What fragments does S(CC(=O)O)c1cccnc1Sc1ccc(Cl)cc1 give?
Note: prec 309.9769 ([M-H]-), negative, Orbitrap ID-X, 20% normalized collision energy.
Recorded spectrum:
46.996 13 CH3S-
140.970 100 C5H3NS2-
142.972 8 C6H4ClS-
153.979 4 C6H4NS2-
265.986 4 C12H9ClNS2-
